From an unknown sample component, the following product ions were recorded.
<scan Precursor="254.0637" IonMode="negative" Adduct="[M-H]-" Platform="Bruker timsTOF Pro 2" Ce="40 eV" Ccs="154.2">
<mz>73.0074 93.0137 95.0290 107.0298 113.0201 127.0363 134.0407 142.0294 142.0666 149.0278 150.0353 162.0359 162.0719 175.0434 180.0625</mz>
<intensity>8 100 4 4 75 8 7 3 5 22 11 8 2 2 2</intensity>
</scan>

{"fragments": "162.0359 C9H5FNO-; 149.0278 C8H4FNO-; 113.0201 C6H3F2-; 93.0137 C6H2F-; 73.0074 C6H-", "formula": "C12H11F2NO3", "rdbe": "7", "groups": "carboxylic acid, amide, benzene ring, aryl fluoride", "smiles": "O=C(O)CN(C(=O)c1cc(F)ccc1F)C1CC1"}
